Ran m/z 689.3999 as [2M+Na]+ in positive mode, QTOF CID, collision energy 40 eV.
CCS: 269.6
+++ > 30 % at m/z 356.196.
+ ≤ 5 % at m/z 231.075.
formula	C18H27N3O3
fragments	356.196 C18H27N3NaO3+
smiles	O=C(NCC1(O)CCCCCC1)c1cc(N2CCOCC2)ccn1
